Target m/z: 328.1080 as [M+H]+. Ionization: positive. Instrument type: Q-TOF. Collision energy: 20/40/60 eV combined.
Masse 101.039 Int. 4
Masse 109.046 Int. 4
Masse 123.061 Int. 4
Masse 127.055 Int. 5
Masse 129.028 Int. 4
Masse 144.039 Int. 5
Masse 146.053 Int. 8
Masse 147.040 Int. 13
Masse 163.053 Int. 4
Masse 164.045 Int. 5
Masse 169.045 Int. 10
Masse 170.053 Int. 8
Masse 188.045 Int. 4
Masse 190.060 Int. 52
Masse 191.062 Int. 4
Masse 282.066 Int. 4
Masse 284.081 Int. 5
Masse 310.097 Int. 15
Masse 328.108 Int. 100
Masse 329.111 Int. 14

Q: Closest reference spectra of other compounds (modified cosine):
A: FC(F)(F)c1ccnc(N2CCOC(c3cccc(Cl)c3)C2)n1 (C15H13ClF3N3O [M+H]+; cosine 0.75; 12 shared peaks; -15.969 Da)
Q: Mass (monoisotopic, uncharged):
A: 327.0995
Q: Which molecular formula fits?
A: C15H13F4N3O
Q: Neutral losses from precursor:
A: H2O (water) to 310.097
Q: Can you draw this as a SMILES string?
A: Fc1ccc(C2CN(c3nccc(C(F)(F)F)n3)CCO2)cc1
